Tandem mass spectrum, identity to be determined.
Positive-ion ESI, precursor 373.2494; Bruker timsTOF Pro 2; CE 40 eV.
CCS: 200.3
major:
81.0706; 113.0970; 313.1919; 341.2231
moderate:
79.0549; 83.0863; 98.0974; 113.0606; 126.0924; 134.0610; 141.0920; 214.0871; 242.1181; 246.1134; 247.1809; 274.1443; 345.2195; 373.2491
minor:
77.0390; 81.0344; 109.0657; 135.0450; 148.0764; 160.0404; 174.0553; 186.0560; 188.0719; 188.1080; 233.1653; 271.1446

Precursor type [M+H]+; M(neutral) = 373.2494 - 1.0073 = 372.2421 Da.
Q: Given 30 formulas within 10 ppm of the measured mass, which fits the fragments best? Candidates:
C15H32N8OS +0.4 ppm, 98%
C22H32N2O3 +2.2 ppm, 100%
C16H33N6O2P +5.0 ppm, 96%
Second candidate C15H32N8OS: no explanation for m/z 113.0606. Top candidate C22H32N2O3: C6H9O2+.
Taking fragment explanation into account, C22H32N2O3 ranks highest (+2.2 ppm; RDBE 8).
Subformula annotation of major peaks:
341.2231 C21H29N2O2+, loss of methanol (CH4O)
313.1919 C19H25N2O2+, loss of C3H8O
274.1443 C16H20NO3+, loss of C6H13N
141.0920 C8H13O2+, loss of C14H20N2O
126.0924 C7H12NO+, loss of C15H21NO2
113.0970 C7H13O+, loss of C15H20N2O2
81.0706 C6H9+, loss of C16H24N2O3
Substructures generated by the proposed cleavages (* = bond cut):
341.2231 *CCC1(C(=O)Nc2ccc(C(=O)N3CCCCC3C)cc2C)CCC1
313.1919 *C1(C(=O)Nc2ccc(C(=O)N3CCCCC3C)cc2C)CCC1
274.1443 *C(=O)c1ccc(NC(=O)C2(CCOC)CCC2)c(C)c1
141.0920 *C(=O)C1(CCOC)CCC1
Annotation: COCCC1(C(=O)Nc2ccc(C(=O)N3CCCCC3C)cc2C)CCC1, C22H32N2O3
